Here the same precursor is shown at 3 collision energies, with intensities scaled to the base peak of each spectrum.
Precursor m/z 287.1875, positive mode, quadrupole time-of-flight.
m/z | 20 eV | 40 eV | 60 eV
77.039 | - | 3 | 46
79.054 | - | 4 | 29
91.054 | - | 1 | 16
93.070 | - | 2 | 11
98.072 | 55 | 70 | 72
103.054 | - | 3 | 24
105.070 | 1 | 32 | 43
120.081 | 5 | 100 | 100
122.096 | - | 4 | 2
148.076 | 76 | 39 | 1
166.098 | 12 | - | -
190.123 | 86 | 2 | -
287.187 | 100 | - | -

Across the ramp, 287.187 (C16H23N4O+) is the base peak at the low end and 120.081 (C8H10N+) at the high end.
Question: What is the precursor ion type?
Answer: [M+H]+
Question: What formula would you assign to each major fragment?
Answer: 190.123 C12H16NO+; 166.098 C8H12N3O+; 148.076 C9H10NO+; 120.081 C8H10N+; 105.070 C8H9+; 103.054 C8H7+; 98.072 C4H8N3+; 93.070 C7H9+
Question: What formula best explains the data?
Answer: C16H22N4O
Question: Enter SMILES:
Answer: Cc1ccc(NC(=O)CC(C)n2nc(C)nc2C)c(C)c1
